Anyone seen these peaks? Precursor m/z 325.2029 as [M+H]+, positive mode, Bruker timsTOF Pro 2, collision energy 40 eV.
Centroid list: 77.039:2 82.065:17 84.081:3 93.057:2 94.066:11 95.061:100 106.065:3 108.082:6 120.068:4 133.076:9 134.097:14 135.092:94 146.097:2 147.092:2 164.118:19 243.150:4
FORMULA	C19H24N4O
SMILES	CC1Cc2ccccc2N1C(=O)CN1CCCC1c1cnn(C)c1
NAME	2-[2-(1-methyl-1H-pyrazol-4-yl)pyrrolidin-1-yl]-1-(2-methyl-2,3-dihydro-1H-indol-1-yl)ethan-1-one
